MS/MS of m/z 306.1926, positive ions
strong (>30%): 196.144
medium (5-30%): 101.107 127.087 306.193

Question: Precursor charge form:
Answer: [M+H]+
Question: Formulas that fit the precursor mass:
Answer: C15H23N5O2 (+0.5 ppm), C12H24FN5O3 (-3.3 ppm), C14H27NO6 (+4.9 ppm), C13H28N3O3P (-4.9 ppm); 7 CHNOPSFCl formulas within 5 ppm
Question: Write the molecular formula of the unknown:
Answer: C15H23N5O2
Question: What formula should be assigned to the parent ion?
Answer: C15H24N5O2+
Question: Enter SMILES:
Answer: Cc1ccc(OC2CCN(C(=O)N3CCN(C)CC3)C2)nn1
Question: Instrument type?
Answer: Orbitrap ID-X
Question: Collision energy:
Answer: NCE 15%
